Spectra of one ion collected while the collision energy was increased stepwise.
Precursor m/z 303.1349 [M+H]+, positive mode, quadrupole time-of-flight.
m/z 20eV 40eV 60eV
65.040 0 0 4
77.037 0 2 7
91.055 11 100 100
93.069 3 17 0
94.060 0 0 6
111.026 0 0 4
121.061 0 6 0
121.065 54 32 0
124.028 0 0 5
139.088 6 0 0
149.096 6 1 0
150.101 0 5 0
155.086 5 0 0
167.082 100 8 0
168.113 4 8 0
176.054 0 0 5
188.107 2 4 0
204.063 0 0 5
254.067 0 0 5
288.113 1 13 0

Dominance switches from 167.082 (C8H11N2O2+) to 91.055 (C7H7+) across the collision energy range.
Q: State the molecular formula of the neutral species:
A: C16H18N2O4
Q: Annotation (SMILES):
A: Cc1cccc(OCC(=O)N(C2CC2)C2CC(=O)NC2=O)c1
